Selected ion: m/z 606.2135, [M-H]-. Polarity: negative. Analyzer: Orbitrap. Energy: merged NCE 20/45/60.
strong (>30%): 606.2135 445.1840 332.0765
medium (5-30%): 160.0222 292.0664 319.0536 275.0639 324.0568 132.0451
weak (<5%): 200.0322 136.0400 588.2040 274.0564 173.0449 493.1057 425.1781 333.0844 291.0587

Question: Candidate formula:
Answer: C32H32F3N5O2S
Question: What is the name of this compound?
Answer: ALW-II-41-27
Question: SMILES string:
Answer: CCN1CCN(Cc2ccc(NC(=O)c3ccc(C)c(NC(=O)c4cncc(-c5cccs5)c4)c3)cc2C(F)(F)F)CC1
